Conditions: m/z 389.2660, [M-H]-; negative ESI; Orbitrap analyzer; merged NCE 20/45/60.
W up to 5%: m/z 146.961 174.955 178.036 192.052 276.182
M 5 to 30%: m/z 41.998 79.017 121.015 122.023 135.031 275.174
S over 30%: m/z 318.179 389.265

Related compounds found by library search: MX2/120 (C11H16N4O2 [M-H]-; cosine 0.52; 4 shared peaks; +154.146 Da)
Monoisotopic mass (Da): 390.2743
What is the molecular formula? C20H34N6O2
Molecular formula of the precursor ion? C20H33N6O2-
What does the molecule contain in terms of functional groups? tertiary amine, piperidine, imidazole, pyrimidine
Structure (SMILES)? CCCC(C)Oc1nc(N)c2[nH]c(=O)n(CCCCCN3CCCCC3)c2n1
